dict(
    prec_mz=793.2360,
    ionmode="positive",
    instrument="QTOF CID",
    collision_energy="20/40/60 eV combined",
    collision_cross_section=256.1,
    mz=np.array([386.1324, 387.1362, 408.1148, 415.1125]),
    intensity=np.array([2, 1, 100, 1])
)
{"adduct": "[2M+Na]+", "formula": "C17H18F3N3O4"}
